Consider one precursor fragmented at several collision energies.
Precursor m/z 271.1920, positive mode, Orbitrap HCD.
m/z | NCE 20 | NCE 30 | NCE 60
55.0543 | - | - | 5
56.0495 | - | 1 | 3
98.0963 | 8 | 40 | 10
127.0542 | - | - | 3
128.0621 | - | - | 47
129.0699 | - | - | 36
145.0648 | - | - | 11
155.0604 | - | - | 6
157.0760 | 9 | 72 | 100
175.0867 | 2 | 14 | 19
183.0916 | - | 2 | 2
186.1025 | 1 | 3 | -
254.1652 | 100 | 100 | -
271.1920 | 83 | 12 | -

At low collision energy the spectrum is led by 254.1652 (C16H20N3+); at high energy, 157.0760 (C10H9N2+) takes over.
- Precursor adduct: [M+H]+
- Note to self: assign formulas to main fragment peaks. 254.1652 C16H20N3+, 157.0760 C10H9N2+, 98.0963 C6H12N+
- Predicted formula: C16H22N4
- Candidate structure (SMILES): CC1CC(N)CCN1Cc1cc(-c2ccccc2)n[nH]1
